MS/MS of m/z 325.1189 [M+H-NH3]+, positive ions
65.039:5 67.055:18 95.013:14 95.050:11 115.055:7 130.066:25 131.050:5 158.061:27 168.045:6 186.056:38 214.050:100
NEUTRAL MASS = 341.1376
CANDIDATE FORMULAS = C11H25ClN5O3P (-0.5 ppm), C9H21FN7O4P (+1.5 ppm), C18H19N3O4 (+1.8 ppm), C14H15N9O2 (+9.7 ppm); 55 CHNOPSFCl formulas within 10 ppm
FORMULA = C18H19N3O4
FRAGMENTS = 214.050 C12H8NO3+, 186.056 C11H8NO2+, 158.061 C10H8NO+, 95.013 C5H3O2+, 67.055 C5H7+
RDBE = 11
SMILES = NC(=O)CC(NC(=O)c1cccc(NC(=O)c2ccco2)c1)C1CC1
NAME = N-{3-[(2-carbamoyl-1-cyclopropylethyl)carbamoyl]phenyl}furan-2-carboxamide
INSTRUMENT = Bruker timsTOF Pro 2
COLLISION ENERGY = 40 eV
CCS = 179.1
